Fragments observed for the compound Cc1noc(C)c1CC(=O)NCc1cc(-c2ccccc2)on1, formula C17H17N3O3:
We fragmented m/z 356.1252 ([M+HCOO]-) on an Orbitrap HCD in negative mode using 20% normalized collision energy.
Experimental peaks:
> 30 %: [44.998	144.045]
5–30 %: [310.120]
